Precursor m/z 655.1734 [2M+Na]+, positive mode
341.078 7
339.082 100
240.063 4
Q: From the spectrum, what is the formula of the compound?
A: C13H20N2O3S2
Q: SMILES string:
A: n1c(C)csc1C(NS(=O)(=O)C1(COC)CC1)C1CC1
Q: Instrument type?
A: Bruker timsTOF Pro 2
Q: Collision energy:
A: 40 eV
Q: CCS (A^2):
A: 237.6
